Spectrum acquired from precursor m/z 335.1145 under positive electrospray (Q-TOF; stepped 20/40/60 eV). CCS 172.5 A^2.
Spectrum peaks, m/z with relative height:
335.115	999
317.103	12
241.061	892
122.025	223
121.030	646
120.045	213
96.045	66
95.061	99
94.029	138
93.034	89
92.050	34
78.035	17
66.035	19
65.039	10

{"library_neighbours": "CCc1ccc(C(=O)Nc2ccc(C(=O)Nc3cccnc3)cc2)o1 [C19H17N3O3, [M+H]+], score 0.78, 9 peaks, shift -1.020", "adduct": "[M+H]+", "neutral_mass": "334.1066", "formula": "C18H14N4O3", "precursor_ion": "C18H15N4O3+", "groups": "amide; benzene ring; pyridine", "smiles": "O=C(Nc1cccnc1)c1ccc(NC(=O)c2cc[nH]c(=O)c2)cc1"}
